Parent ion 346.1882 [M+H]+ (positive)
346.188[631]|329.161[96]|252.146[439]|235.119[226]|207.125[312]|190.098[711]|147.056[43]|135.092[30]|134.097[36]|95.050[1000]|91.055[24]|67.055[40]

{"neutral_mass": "345.1801", "formula": "C17H23N5O3", "precursor_ion": "C17H24N5O3+", "rdbe": "9", "smiles": "CC(NC(=O)CN1CCCC(c2cc(C(N)=O)[nH]n2)C1)c1ccco1", "instrument": "Bruker timsTOF Pro 2", "collision_energy": "20/40/60 eV combined", "ccs": "190.9"}
